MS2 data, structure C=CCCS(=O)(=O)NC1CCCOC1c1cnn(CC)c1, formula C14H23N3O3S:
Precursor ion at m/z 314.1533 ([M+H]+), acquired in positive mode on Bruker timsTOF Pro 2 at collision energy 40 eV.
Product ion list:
| m/z | rel. int. | ion |
|---|---|---|
| 70.0654 | 8 | C4H8N+ |
| 80.0500 | 11 | C5H6N+ |
| 81.0338 | 8 | C5H5O+ |
| 81.0447 | 8 | C4H5N2+ |
| 97.0761 | 17 | C5H9N2+ |
| 98.0603 | 100 | C5H8NO+ |
| 99.0679 | 19 | C5H9NO+ |
| 109.0763 | 46 | C6H9N2+ |
| 123.0918 | 17 | C7H11N2+ |
| 150.1036 | 32 | C8H12N3+ |
| 151.1029 | 57 |  |
| 179.1189 | 45 | C10H15N2O+ |
